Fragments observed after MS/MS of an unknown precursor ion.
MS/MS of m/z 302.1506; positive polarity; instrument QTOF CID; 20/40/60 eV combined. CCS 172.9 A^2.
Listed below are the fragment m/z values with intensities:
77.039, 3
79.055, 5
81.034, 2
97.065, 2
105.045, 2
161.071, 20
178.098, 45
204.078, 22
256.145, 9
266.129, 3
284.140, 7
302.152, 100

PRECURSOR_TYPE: [M+H]+
Deduce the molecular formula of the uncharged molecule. C16H19N3O3
Compound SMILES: O=C(Nc1ccc(N2CCCC2=O)cn1)C1CC2CCC1O2
